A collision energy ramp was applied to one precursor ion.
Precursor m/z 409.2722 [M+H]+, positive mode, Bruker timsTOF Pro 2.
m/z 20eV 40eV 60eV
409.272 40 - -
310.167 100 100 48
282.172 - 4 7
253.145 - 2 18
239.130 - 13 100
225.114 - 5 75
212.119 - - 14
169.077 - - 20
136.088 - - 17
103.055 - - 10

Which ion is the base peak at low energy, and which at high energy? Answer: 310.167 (C17H20N5O+) and 239.130 (C14H15N4+), respectively.
Q: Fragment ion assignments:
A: 310.167 C17H20N5O+, 253.145 C15H17N4+, 239.130 C14H15N4+, 225.114 C13H13N4+, 136.088 C7H10N3+
Q: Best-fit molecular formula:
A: C23H32N6O
Q: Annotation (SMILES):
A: CC1CCN(C(CNc2cc(N3CCN(C)C(=O)C3)ncn2)c2ccccc2)CC1
